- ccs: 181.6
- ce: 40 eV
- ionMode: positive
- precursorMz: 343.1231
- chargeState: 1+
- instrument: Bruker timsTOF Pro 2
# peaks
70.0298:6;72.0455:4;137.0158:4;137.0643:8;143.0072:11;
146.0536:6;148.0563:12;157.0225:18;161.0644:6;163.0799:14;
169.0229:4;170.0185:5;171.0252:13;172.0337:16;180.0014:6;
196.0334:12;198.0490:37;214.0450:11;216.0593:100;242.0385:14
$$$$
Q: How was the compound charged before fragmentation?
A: [M+H]+
Q: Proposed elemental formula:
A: C16H20ClFN2O3
Q: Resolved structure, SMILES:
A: O=C(NCC1CCCO1)N1CCOC(c2ccc(F)c(Cl)c2)C1
Q: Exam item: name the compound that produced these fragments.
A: 2-(3-chloro-4-fluorophenyl)-N-[(oxolan-2-yl)methyl]morpholine-4-carboxamide
